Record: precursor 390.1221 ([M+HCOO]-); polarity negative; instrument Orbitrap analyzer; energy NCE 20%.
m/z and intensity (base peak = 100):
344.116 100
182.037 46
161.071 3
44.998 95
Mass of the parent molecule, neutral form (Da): 345.1244. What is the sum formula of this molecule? C18H20ClN3O2. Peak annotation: 344.116 C18H19ClN3O2-. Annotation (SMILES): Cn1nc2c(cc1=O)CC(NC(=O)CCc1cccc(Cl)c1)CC2.
